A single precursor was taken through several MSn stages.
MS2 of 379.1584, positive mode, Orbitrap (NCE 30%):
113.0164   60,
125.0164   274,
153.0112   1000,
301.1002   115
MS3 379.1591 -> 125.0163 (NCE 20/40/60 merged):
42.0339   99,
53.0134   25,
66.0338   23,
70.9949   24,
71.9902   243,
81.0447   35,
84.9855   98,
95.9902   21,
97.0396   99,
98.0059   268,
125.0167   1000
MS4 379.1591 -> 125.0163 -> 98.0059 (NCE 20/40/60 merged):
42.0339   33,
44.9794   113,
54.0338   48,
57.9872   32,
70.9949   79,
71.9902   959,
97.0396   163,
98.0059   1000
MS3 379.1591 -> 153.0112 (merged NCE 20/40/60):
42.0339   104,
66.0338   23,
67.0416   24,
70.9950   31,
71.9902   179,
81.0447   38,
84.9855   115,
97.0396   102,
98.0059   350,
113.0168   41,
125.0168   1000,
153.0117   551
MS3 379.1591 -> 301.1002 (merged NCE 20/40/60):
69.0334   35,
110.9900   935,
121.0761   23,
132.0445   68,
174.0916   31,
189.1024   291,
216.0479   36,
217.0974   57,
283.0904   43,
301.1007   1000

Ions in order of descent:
C21H23N4OS+ -(C16H18N2O)-> C5H5N2S+ -(CHN)-> C4H4NS+
C21H23N4OS+ -(C15H18N2)-> C6H5N2OS+
Give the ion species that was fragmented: [M+H]+. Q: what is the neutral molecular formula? C21H22N4OS. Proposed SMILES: N#Cc1c2c(c3c(c1NC(=O)CSc1ncccn1)CCCC3)CCCC2.
